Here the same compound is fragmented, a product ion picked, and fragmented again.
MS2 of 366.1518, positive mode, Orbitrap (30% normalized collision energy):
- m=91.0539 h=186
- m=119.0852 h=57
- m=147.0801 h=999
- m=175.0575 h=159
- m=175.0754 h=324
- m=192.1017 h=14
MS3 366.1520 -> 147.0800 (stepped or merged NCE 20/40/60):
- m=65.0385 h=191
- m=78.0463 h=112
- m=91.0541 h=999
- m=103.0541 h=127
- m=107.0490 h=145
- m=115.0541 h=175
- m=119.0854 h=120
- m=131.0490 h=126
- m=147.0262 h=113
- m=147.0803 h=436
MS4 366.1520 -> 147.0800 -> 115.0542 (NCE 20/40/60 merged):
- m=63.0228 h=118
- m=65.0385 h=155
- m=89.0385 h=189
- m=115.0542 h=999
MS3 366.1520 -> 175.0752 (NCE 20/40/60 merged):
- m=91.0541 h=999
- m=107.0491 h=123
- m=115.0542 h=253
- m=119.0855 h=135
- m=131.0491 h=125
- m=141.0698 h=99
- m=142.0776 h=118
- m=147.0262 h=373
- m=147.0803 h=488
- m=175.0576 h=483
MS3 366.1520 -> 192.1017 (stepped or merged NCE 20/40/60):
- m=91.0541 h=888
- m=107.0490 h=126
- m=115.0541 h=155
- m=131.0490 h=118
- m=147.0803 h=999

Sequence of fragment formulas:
C22H24NO2S+ -(C12H13NOS)-> C10H11O+ -(CH4O)-> C9H7+
C22H24NO2S+ -(C11H13NS)-> C11H11O2+
C22H24NO2S+ -(C11H10S)-> C11H14NO2+
Q: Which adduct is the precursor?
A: [M+H]+
Q: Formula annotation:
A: C22H23NO2S
Q: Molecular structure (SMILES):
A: c12ccccc1scc2CC(C)NC(=O)C1(c2ccccc2OC)CC1
